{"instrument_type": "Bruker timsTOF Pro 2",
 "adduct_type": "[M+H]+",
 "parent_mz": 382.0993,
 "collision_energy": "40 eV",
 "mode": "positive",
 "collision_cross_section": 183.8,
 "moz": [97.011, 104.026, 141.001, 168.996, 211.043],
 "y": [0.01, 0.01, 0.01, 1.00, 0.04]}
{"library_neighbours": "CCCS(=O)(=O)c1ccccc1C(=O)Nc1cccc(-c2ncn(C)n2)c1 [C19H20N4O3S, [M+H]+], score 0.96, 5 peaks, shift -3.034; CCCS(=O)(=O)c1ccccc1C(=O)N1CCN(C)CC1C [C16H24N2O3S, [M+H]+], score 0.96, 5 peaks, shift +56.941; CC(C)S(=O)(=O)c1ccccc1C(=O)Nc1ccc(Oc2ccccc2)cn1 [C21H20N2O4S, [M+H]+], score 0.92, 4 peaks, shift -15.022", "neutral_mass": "381.0914", "formula": "C17H20ClN3O3S", "smiles": "CCCS(=O)(=O)c1ccccc1C(=O)N1CCC(n2cc(Cl)cn2)C1"}
